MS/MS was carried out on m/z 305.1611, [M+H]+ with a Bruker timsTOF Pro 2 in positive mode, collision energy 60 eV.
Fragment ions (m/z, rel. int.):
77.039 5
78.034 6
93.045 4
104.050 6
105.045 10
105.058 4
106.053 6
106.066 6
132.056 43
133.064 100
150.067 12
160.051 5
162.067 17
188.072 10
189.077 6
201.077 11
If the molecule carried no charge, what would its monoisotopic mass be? 304.1535
Major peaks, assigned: 201.077 C10H9N4O+, 189.077 C9H9N4O+, 162.067 C8H8N3O+, 160.051 C8H6N3O+, 132.056 C7H6N3+, 106.066 C7H8N+, 104.050 C7H6N+, 77.039 C6H5+
Proposed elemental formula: C15H20N4O3
Proposed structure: COC(=O)C(CC(C)C)NC(=O)c1cnc2n[nH]c(C)c2c1
Compound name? methyl 4-methyl-2-({3-methyl-2H-pyrazolo[3,4-b]pyridin-5-yl}formamido)pentanoate
